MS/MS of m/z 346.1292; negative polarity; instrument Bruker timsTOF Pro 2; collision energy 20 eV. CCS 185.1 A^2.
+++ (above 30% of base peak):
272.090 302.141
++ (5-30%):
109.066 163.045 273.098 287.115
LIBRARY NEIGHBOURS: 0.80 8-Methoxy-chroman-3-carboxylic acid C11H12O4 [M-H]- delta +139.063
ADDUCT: [M-H]-
FORMULA: C18H21NO6
FRAGMENTS: 302.141 C17H20NO4-, 287.115 C16H17NO4-, 109.066 C7H9O-
SMILES: C(C)c1cc(C)c(C(=O)NC(C(=O)O)c2ccc(OC)cc2OC)o1
